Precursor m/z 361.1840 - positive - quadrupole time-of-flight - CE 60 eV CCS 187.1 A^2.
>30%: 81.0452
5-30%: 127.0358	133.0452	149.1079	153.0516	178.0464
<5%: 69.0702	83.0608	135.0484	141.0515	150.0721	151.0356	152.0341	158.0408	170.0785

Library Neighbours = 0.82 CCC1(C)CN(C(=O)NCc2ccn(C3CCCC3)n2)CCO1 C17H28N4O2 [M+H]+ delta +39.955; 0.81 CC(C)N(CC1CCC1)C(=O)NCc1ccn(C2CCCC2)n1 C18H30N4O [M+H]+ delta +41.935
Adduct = [M+H]+
Formula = C19H22F2N4O
Fragments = 178.0464 C10H6F2N+, 170.0785 C9H10F2N+, 153.0516 C9H7F2+, 151.0356 C9H5F2+, 141.0515 C8H7F2+, 133.0452 C9H6F+, 127.0358 C7H5F2+, 81.0452 C4H5N2+
Rdbe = 10
Smiles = O=C(NCc1ccn(C2CCCC2)n1)N1CCc2c(F)cc(F)cc2C1
Name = N-[(1-cyclopentyl-1H-pyrazol-3-yl)methyl]-5,7-difluoro-1,2,3,4-tetrahydroisoquinoline-2-carboxamide
